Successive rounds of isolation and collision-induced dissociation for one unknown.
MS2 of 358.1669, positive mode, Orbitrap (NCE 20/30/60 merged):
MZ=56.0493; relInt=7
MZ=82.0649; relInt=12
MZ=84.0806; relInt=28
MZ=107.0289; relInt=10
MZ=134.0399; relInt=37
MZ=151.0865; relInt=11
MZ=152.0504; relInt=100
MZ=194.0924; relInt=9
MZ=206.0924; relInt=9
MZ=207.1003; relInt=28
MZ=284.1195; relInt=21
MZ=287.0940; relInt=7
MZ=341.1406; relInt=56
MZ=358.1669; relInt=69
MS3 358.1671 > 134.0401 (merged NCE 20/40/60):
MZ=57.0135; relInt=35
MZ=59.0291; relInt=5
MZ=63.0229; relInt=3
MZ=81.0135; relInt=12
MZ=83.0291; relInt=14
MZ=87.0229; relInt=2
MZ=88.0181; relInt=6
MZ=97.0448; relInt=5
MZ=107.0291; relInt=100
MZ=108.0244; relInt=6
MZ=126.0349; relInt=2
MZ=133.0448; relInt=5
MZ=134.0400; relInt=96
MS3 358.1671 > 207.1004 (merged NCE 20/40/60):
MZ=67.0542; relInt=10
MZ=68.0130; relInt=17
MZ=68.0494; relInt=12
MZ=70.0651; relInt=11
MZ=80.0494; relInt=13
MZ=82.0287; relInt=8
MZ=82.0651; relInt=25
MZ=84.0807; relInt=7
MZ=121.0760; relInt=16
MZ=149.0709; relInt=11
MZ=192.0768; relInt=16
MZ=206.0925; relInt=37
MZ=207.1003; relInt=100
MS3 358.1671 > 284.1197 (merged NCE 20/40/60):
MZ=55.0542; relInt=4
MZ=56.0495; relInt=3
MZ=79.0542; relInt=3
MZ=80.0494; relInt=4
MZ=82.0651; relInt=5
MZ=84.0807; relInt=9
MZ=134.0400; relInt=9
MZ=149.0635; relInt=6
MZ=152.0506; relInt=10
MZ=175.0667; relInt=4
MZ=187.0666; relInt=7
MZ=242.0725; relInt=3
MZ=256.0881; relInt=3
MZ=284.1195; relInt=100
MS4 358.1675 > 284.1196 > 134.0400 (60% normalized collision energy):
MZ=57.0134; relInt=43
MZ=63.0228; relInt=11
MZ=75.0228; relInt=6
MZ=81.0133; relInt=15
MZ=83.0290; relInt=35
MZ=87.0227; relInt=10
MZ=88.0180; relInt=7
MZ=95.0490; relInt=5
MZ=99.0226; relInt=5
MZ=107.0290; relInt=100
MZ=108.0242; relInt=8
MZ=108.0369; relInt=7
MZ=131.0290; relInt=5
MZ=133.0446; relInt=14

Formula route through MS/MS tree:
C18H21FN5O2+ -(C10H16N4O2)-> C8H5FN+
C18H21FN5O2+ -(C8H8FN2)-> C10H13N3O2+
C18H21FN5O2+ -(C2H6N2O)-> C16H15FN3O+ -(C8H10N2O)-> C8H5FN+
- Which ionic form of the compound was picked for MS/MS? [M+H]+
- Candidate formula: C18H20FN5O2
- What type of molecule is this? Benzenoids > Benzene and substituted derivatives > Benzonitriles
- Compound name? Trelagliptin
- Identify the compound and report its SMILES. Cn1c(=O)cc(N2CCCC(N)C2)n(Cc2cc(F)ccc2C#N)c1=O
